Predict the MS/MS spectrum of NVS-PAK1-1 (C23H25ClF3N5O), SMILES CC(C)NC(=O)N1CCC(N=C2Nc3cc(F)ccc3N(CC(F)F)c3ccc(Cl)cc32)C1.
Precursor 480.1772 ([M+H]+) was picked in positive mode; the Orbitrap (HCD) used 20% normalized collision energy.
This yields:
395.125/162;421.104/660;480.177/999
